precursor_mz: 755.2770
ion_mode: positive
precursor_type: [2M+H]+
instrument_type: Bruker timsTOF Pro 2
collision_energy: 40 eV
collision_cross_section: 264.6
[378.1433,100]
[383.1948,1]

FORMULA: C19H18F3N3O2
RDBE: 11
